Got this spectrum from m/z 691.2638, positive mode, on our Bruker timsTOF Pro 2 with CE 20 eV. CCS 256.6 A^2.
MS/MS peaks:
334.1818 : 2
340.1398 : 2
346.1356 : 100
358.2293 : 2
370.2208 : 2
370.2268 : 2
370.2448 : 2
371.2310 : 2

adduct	[2M+H]+
formula	C18H17F2N3O2
precursor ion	C36H35F4N6O4+
fragments	346.1356 C18H18F2N3O2+
